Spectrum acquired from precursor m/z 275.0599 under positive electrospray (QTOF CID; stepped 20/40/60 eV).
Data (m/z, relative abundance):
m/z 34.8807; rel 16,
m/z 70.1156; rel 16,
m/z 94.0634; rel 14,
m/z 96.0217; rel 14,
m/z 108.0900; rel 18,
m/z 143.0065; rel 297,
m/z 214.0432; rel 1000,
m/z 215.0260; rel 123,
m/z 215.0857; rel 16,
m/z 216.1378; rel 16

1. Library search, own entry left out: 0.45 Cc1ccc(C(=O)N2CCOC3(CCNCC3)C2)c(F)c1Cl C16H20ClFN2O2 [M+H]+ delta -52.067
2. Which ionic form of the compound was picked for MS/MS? [M+H]+
3. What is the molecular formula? C11H12ClFN2O3
4. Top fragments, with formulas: 214.0432 C10H10ClFNO+; 143.0065 C7H5ClF+
5. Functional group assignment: amide; carbamate; benzene ring; aryl fluoride; aryl chloride
6. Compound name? 2-[2-(2-chloro-4-fluorophenyl)acetamido]ethyl carbamate
7. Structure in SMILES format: NC(=O)OCCNC(=O)Cc1ccc(F)cc1Cl
